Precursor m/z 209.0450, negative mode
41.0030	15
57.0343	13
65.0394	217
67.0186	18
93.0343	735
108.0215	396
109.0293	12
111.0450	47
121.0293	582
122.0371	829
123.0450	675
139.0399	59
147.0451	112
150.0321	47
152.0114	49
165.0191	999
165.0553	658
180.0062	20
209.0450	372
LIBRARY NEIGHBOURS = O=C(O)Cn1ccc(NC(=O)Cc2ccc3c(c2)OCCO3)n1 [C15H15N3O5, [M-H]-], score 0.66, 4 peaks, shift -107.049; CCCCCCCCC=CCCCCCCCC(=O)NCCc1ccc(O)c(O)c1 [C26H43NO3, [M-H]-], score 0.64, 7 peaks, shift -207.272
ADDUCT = [M-H]-
FORMULA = C10H10O5
CLASS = Benzoic acids and derivatives
NP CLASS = Shikimates and Phenylpropanoids / Coumarins
SMILES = CC1OC(=O)c2c(O)ccc(O)c2C1O
INSTRUMENT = Orbitrap ID-X
COLLISION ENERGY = stepped or merged NCE 20/30/60
